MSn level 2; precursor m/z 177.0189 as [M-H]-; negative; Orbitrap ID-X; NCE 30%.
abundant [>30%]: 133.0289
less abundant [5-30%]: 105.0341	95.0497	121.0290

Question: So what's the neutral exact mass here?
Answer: 178.0266
Question: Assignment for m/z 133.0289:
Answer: C8H5O2-
Question: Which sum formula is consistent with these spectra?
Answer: C9H6O4
Question: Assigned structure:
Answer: O=C(O)c1cc(O)c2ccoc2c1
